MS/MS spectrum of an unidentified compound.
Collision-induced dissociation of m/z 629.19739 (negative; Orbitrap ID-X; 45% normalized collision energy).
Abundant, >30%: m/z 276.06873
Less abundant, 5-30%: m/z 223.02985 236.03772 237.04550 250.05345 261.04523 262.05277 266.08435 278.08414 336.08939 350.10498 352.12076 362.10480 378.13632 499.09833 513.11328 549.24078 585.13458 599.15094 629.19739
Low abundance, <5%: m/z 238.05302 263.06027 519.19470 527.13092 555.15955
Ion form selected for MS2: [M-H]-. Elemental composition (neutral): C31H38N2O8S2. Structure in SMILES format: CCN1C(=CC=CC2=[N+](CCCCCC(=O)O)c3ccc(S(=O)(=O)O)cc3C2(C)C)C(C)(C)c2cc(S(=O)(=O)[O-])ccc21.
